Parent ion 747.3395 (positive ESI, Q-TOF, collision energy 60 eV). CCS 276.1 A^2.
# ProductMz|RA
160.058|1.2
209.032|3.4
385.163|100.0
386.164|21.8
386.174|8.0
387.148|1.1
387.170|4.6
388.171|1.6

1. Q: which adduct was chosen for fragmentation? [2M+Na]+
2. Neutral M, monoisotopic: 362.1743
3. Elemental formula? C21H22N4O2
4. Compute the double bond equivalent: 13
